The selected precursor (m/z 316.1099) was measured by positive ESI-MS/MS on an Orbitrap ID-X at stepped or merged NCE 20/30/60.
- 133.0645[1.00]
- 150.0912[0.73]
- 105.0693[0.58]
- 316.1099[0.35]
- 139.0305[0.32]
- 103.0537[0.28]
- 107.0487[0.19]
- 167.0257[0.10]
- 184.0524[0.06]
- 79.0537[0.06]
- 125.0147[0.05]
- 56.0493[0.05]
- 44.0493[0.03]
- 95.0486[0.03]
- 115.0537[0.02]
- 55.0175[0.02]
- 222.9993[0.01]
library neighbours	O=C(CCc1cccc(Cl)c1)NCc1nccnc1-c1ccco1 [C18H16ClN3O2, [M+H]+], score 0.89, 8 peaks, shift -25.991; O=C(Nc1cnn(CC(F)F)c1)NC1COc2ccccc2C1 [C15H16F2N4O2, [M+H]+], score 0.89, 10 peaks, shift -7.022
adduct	[M+H]+
candidate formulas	C18H18ClNO2 (+0.1 ppm), C11H17F4N3OS (-0.7 ppm), C8H21N5O4S2 (-2.8 ppm), C14H19FNO4P (-3.0 ppm); 24 CHNOPSFCl formulas within 5 ppm
formula	C18H18ClNO2
fragments	150.0912 C9H12NO+, 133.0645 C9H9O+, 105.0693 C8H9+
diagnostic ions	125.0147 = chlorobenzyl
smiles	O=C(CCc1cccc(Cl)c1)NCC1COc2ccccc21
